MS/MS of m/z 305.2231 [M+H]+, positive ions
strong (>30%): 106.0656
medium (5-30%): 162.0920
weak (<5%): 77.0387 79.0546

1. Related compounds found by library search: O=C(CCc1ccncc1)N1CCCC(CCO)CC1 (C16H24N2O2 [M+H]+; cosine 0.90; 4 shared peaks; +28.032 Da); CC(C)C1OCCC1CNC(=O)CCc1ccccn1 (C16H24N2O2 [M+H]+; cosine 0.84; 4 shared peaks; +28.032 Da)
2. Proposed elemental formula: C18H28N2O2
3. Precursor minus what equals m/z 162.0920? C8H17NO
4. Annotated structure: CCNC(=O)c1ccc(CNC2CC(C)(C)OC2(C)C)cc1
5. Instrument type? Bruker timsTOF Pro 2
6. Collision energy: 40 eV
7. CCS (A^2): 257.5
